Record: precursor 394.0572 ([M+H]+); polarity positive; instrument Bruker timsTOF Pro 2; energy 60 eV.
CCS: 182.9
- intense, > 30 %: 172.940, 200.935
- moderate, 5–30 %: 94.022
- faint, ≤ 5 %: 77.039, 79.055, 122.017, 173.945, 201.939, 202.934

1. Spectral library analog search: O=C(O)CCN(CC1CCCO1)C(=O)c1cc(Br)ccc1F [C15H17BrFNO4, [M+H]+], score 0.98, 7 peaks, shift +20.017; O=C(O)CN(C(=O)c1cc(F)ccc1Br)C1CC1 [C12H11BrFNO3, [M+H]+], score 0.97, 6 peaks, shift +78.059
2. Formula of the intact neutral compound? C17H17BrFN3O2
3. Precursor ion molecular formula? C17H18BrFN3O2+
4. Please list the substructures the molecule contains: amide; benzene ring; pyrrolidine; aryl fluoride; aryl bromide
5. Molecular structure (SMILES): CCc1nnc(C23CCC2CCN3C(=O)c2ccc(Br)cc2F)o1
